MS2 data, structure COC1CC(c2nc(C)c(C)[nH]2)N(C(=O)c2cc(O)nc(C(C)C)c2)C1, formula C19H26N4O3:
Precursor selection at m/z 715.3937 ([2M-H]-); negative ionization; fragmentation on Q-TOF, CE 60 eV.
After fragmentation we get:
strong (>30%): 325.1676 [C18H21N4O2-]
medium (5-30%): 217.0982 [C12H13N2O2-] 191.0826 [C10H11N2O2-] 179.0827 [C9H11N2O2-]
weak (<5%): 189.0668 [C10H9N2O2-] 188.0830 [C10H10N3O-] 161.0721 [C9H9N2O-] 136.0749 [C8H10NO-] 133.0762 [C8H9N2-]
